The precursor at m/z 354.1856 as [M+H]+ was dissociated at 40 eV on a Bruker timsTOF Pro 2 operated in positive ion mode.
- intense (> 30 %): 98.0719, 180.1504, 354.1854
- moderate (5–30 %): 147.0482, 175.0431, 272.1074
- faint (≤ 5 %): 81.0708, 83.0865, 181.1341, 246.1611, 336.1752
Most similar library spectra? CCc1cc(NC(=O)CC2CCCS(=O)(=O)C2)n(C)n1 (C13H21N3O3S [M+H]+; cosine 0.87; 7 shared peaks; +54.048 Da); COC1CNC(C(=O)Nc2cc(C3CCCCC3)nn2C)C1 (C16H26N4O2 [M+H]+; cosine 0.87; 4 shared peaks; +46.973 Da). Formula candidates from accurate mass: C13H26F2N5O2P (-2.5 ppm), C17H27N3O3S (+2.9 ppm), C20H23F4N (+4.7 ppm); 42 CHNOPSFCl formulas within 10 ppm. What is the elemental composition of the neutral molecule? C17H27N3O3S. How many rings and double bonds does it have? 6. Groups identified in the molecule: amide, sulfone, pyrazole. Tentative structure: Cn1nc(C2CCCCC2)cc1NC(=O)CC1CCCS(=O)(=O)C1.
